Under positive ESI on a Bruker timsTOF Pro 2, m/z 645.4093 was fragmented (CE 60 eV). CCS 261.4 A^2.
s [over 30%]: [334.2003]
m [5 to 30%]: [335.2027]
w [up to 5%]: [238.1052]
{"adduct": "[2M+Na]+", "neutral_mass": "311.2097", "precursor_ion": "C34H58N2NaO8+", "formula": "C17H29NO4", "rdbe": "4", "groups": "carboxylic acid; amide; piperidine", "smiles": "CCC(OC1CCCC(C)C1)C(=O)N1CCC(C(=O)O)CC1", "name": "1-{2-[(3-methylcyclohexyl)oxy]butanoyl}piperidine-4-carboxylic acid"}
